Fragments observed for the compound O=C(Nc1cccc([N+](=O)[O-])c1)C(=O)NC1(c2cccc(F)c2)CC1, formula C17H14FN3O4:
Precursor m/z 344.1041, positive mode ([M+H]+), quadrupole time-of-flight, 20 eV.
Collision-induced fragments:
big peaks, above 30% of base peak: 152.0878,178.0670
mid-size peaks, 5-30%: 135.0617,165.0293,344.1037
small peaks, below 5%: 139.0497
